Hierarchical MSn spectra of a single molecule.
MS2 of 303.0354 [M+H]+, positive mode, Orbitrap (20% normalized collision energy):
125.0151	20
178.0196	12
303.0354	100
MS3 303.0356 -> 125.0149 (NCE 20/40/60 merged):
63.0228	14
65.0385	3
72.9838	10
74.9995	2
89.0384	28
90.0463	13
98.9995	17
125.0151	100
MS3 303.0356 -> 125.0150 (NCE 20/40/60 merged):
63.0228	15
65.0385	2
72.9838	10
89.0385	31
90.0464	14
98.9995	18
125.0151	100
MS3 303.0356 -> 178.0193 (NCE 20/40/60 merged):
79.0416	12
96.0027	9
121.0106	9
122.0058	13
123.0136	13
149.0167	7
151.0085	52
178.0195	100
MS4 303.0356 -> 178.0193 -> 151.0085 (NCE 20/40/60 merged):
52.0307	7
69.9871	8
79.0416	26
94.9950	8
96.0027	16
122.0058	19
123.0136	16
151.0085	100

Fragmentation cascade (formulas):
C15H12ClN2OS+ -(C8H6N2OS)-> C7H6Cl+
C15H12ClN2OS+ -(C8H6N2OS)-> C7H6Cl+
C15H12ClN2OS+ -(C7H6Cl)-> C8H6N2OS+ -(CHN)-> C7H5NOS+
Q: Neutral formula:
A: C15H11ClN2OS
Q: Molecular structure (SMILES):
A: Clc1cccc(CSc2ccc(-c3ccco3)nn2)c1
